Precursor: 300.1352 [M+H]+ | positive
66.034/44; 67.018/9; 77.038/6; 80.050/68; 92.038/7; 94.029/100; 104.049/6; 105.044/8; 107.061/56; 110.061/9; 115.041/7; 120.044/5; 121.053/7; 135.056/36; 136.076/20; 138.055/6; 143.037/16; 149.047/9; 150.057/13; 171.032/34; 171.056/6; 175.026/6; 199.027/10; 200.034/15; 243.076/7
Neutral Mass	299.1270
Candidate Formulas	C10H23Cl2N5O (-0.1 ppm), C16H17N3O3 (+3.1 ppm), C11H23FNO5P (-6.2 ppm), C10H18N7O2P (+6.6 ppm), C12H23ClFNO4 (-6.8 ppm); 31 CHNOPSFCl formulas within 10 ppm
Formula	C16H17N3O3
Fragments	136.076 C8H10NO+, 135.056 C7H7N2O+, 107.061 C6H7N2+
Smiles	COc1ccc2c(c1)N(C(=O)c1cnc(C)nc1C)CCO2
Instrument	Bruker timsTOF Pro 2
Collision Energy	60 eV
Ccs	167.1
